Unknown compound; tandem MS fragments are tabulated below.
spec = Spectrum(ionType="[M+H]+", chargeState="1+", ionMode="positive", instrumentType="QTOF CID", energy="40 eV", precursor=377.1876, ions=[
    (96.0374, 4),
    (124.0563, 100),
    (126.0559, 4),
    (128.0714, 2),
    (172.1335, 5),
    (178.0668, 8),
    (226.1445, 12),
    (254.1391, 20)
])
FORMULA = C20H25FN2O4
SMILES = O=C(C1CC(=O)N(c2ccc(F)cc2)C1)N1CCOCC2(CCOCC2)C1
